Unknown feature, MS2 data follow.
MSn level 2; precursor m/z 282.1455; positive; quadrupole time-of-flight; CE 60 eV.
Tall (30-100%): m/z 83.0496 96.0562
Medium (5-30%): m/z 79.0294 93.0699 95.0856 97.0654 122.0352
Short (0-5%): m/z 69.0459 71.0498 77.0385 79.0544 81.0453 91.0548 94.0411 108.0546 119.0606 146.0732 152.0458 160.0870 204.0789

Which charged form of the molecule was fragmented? [M+H]+
Write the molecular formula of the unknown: C13H19N3O4
Annotation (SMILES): CC(C(=O)Nc1ccn(CC(=O)O)n1)C1CCOCC1
